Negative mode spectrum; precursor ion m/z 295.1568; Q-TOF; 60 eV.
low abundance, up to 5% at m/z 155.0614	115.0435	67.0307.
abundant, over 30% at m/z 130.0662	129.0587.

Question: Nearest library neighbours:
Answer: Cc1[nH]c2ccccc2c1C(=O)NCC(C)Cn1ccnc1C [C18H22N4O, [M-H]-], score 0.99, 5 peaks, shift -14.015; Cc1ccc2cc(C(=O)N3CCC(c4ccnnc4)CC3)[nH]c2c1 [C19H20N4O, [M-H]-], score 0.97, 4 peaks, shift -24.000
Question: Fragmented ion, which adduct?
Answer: [M-H]-
Question: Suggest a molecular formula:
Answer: C17H20N4O
Question: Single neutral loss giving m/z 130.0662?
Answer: C8H11N3O
Question: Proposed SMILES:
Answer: C(NC(=O)c1c(C)[nH]c2ccccc12)C(C)Cn1ccnc1
Question: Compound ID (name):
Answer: N-[3-(1H-imidazol-1-yl)-2-methylpropyl]-2-methyl-1H-indole-3-carboxamide
